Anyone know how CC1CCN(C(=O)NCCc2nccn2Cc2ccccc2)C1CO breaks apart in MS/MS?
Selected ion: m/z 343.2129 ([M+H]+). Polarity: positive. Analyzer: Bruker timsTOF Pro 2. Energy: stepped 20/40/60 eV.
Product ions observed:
strong (>30%): 228.1146 [C13H14N3O+] 91.0543 [C7H7+]
medium (5-30%): 343.2136 [C19H27N4O2+] 116.1074 [C6H14NO+]
